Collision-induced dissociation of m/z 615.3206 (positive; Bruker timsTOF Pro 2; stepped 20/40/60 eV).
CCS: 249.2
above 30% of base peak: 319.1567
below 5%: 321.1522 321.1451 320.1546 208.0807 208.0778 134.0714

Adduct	[2M+Na]+
Neutral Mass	296.1671
Formula	C14H24N4OS
Groups	amide; thioether
Smiles	CC(C)n1cnnc1SCC(=O)NCC1CCCCC1
